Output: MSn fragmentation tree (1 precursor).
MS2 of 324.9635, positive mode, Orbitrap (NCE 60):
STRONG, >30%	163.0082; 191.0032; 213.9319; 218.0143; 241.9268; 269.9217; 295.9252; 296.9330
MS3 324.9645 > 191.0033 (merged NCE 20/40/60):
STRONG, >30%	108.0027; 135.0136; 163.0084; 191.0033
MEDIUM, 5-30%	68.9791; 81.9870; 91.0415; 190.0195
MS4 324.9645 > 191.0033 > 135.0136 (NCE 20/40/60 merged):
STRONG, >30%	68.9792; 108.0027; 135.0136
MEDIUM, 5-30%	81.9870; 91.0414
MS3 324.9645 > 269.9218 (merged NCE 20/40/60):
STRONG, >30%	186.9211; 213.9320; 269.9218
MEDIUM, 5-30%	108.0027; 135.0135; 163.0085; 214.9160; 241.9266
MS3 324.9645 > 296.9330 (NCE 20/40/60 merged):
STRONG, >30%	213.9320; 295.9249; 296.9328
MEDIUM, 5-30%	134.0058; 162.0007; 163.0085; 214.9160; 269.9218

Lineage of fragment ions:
C12H10BrN2O2S+ -(C3H5N)-> C9H5BrNO2S+
C12H10BrN2O2S+ -(C2H4)-> C10H6BrN2O2S+
Which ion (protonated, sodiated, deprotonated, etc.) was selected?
[M+H]+
Which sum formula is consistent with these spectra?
C12H9BrN2O2S
Annotation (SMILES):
c1(=O)[nH]cnc2sc3c(OCC)c(Br)ccc3c12
